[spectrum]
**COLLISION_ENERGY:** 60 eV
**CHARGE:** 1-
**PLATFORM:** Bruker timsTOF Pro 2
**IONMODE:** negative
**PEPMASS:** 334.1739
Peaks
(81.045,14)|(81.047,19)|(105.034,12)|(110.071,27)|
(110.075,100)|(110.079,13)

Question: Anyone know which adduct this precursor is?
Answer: [M-H]-
Question: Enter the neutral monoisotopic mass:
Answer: 335.1809
Question: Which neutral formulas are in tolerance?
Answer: C18H23F2N3O (+0.8 ppm), C18H26FN3S (-5.9 ppm), C17H25N3O4 (-9.9 ppm); 28 CHNOPSFCl formulas within 10 ppm
Question: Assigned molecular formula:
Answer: C18H23F2N3O
Question: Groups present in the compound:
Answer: amide, benzene ring, imidazole
Question: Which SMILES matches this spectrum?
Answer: CCC(C)C(C(=O)NCCc1nccn1C(F)F)c1ccccc1
